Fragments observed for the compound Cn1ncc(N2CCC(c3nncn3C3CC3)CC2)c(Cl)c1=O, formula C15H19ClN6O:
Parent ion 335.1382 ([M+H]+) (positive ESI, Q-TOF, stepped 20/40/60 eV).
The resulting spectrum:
96.056|4,
190.098|42,
224.059|7,
259.131|5,
299.162|7,
335.139|100
CCS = 176.3
